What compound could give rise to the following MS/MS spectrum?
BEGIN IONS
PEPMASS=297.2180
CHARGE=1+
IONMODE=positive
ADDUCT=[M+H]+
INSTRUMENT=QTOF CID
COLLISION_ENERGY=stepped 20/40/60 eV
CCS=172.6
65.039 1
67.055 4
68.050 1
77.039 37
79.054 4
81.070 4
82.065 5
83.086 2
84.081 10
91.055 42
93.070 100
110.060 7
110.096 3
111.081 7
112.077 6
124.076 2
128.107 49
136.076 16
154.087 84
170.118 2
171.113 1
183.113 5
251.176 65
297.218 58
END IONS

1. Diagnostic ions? 84.081 = tetrahydropyridinium (piperidine type)
2. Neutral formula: C16H28N2O3
3. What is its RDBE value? 4
4. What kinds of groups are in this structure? alcohol, urea, piperidine, pyrrolidine
5. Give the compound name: N-[2-(3-ethoxycyclobutyl)ethyl]-3-hydroxy-8-azabicyclo[3.2.1]octane-8-carboxamide
6. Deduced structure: CCOC1CC(CCNC(=O)N2C3CCC2CC(O)C3)C1
